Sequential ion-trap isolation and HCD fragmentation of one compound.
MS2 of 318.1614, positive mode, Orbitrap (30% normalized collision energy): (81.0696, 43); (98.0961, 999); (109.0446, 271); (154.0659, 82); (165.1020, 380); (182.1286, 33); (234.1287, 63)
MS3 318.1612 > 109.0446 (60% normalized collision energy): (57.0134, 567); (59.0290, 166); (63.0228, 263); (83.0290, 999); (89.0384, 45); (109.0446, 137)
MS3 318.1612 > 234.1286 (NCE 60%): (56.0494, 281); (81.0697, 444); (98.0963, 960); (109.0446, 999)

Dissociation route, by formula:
C17H21FN3O2+ -(C10H15N3O2)-> C7H6F+
C17H21FN3O2+ -(C3H4N2O)-> C14H17FNO+
Question: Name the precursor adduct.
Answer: [M+H]+
Question: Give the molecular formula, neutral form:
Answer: C17H20FN3O2
Question: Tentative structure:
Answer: Cc1noc(C2(NC(=O)Cc3ccc(F)cc3)CCCCC2)n1
